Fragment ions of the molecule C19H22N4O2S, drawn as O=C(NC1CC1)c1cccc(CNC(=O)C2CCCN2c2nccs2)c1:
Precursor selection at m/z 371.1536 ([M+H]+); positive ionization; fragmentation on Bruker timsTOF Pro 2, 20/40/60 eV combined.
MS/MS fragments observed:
> 30 %: 153.049, 371.154
5–30 %: 151.033, 181.044
≤ 5 %: 86.006, 111.002, 126.038, 138.025, 314.096
